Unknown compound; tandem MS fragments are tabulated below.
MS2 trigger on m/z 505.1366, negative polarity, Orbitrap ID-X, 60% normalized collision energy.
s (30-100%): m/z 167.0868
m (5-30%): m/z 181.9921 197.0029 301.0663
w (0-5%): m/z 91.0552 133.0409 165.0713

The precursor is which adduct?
[M+Cl]-
Formula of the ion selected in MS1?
C28H26ClN2O3S-
Neutral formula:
C28H26N2O3S
Which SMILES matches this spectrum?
S(=O)(=O)(NCCc1ccccc1)c1ccc(NC(=O)C(c2ccccc2)c2ccccc2)cc1
So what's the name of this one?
2,2-diphenyl-N-(4-{[(2-phenylethyl)amino]sulfonyl}phenyl)acetamide
